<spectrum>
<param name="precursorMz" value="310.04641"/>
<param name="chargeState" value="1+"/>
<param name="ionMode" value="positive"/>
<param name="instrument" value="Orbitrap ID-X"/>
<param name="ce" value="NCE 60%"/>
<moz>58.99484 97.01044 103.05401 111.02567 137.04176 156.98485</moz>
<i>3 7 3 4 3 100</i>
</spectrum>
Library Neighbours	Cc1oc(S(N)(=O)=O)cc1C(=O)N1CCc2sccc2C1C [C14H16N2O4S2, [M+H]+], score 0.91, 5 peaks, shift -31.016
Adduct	[M+H]+
Formula	C15H13ClFNOS
Fragments	156.98485 C7H3ClFO+; 137.04176 C8H9S+; 111.02567 C6H7S+; 97.01044 C5H5S+
Smiles	O=C(c1ccc(F)cc1Cl)N1CCC(c2cccs2)C1
